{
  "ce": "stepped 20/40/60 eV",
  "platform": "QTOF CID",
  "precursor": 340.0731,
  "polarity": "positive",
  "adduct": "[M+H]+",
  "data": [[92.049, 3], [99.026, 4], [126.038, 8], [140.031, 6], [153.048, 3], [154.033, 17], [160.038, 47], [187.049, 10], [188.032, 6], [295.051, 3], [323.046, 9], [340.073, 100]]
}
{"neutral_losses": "H3N (ammonia) to 323.046", "formula": "C15H12F3N3OS", "smiles": "Cc1sc2nc(Cc3ccc(C(F)(F)F)cn3)[nH]c(=O)c2c1C", "name": "5,6-dimethyl-2-{[5-(trifluoromethyl)pyridin-2-yl]methyl}-3H,4H-thieno[2,3-d]pyrimidin-4-one"}
